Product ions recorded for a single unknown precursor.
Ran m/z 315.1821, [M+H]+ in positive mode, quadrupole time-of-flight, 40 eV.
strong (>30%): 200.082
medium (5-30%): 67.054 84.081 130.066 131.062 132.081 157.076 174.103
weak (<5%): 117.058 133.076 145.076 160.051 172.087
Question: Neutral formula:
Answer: C17H22N4O2
Question: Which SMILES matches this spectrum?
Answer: c1cccc(-n2nc(NC(=O)NCC3(OC)CCC3)cc2C)c1
